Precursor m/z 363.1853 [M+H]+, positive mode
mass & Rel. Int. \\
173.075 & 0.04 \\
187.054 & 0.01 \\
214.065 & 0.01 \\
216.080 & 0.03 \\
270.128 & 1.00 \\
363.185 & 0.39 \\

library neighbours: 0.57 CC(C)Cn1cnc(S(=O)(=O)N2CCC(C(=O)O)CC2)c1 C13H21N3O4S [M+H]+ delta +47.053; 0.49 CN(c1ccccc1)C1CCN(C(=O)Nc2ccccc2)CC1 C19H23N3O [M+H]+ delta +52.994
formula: C18H26N4O2S
precursor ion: C18H27N4O2S+
smiles: CC(C)Cn1cnc(S(=O)(=O)N2CCCC(Nc3ccccc3)C2)c1
instrument: Bruker timsTOF Pro 2
collision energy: 20 eV
ccs: 187.5
